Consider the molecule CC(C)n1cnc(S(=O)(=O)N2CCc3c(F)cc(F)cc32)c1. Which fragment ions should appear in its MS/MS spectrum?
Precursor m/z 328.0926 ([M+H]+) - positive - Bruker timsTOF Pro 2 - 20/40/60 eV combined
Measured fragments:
127.036 14.8 / 130.992 4.0 / 154.047 95.9 / 155.055 100.0 / 157.044 4.1 / 173.039 22.6 / 175.055 8.2 / 328.094 56.4
